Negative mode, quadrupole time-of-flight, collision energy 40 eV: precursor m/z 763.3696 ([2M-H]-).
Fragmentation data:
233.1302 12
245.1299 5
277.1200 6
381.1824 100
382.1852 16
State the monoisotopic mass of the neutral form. 382.1893. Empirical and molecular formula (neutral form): C22H26N2O4. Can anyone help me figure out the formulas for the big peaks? 381.1824 C22H25N2O4-, 277.1200 C14H17N2O4-, 245.1299 C14H17N2O2-, 233.1302 C13H17N2O2-. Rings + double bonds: 11. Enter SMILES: O=C(O)CN(CCc1ccccc1)C(=O)c1ccc(CN2CCOCC2)cc1. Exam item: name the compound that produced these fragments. 2-(1-{4-[(morpholin-4-yl)methyl]phenyl}-N-(2-phenylethyl)formamido)acetic acid.
